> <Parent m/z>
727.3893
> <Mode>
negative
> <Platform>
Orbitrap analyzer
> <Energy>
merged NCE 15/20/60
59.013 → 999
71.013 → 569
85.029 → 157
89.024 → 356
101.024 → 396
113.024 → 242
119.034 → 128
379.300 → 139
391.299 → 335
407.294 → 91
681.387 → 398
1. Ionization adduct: [M+HCOO]-
2. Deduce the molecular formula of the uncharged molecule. C36H58O12
3. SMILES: C1C(O)C2(C(=O)O)CCC(C)(C)CC2C2=CCC3C4(C)CC(O)C(OC5OC(CO)C(O)C(O)C5O)C(CO)(CO)C4CCC3(C)C12C
4. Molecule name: 3-O-beta-D-Glucopyranosylplatycodigenin
